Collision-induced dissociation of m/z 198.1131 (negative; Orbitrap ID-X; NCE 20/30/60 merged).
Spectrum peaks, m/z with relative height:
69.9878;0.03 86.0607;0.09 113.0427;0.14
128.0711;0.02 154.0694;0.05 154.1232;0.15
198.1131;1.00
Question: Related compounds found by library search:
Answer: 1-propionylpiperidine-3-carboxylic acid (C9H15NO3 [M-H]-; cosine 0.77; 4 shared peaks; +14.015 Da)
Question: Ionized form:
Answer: [M-H]-
Question: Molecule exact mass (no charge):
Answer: 199.1208
Question: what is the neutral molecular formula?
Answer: C10H17NO3
Question: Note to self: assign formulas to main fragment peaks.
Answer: 154.1232 C9H16NO-; 86.0607 C4H8NO-
Question: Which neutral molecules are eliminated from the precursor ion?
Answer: CO2 (carbon dioxide) to 154.1232
Question: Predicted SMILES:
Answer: CC(C)C(=O)N1CCC(C(=O)O)CC1
